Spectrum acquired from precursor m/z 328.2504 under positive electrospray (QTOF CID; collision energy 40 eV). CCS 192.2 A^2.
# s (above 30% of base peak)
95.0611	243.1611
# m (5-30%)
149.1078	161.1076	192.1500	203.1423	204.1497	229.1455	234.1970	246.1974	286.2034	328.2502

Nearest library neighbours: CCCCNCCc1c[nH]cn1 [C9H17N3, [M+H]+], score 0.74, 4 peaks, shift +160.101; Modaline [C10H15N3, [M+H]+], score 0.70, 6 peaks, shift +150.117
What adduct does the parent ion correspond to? [M+H]+
Formula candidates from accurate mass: C16H30FN5O (-1.0 ppm), C19H29N5 (+2.5 ppm), C18H34ClN3 (-3.1 ppm), C18H33NO4 (+6.6 ppm); 6 CHNOPSFCl formulas within 10 ppm
Neutral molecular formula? C19H29N5
What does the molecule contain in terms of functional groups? tertiary amine; aniline nitrogen; benzene ring; piperazine; pyrazole
SMILES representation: c1c(C)cc(NCc2cnn(C)c2)cc1N1CCN(C(C)C)CC1
